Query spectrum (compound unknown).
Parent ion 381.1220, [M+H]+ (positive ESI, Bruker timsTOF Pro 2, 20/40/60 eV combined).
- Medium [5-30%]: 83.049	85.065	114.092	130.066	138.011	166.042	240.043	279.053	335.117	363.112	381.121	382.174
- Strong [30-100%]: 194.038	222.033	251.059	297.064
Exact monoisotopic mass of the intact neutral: 380.1139
What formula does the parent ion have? C18H22ClN2O5+
Which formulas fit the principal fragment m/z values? 363.112 C18H20ClN2O4+, 297.064 C13H14ClN2O4+, 251.059 C12H12ClN2O2+, 222.033 C11H9ClNO2+, 194.038 C10H9ClNO+
What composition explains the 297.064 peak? C13H14ClN2O4+
Loss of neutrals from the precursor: H2O (water) to 363.112
Q: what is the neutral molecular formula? C18H21ClN2O5
How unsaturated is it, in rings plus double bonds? 9
Detected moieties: carboxylic acid; amide; lactam; benzene ring; aryl chloride
Structure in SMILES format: O=C(O)CN(C(=O)C1CCN(c2ccc(Cl)cc2)C1=O)C1CCOCC1
